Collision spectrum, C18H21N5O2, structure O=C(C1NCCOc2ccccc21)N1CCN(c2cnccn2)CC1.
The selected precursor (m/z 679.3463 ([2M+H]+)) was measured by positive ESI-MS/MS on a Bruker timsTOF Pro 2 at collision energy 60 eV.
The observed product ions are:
large (> 30 %): 148.075 [C9H10NO+],146.059 [C9H8NO+]
medium (5–30 %): 141.079
CCS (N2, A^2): 256.1
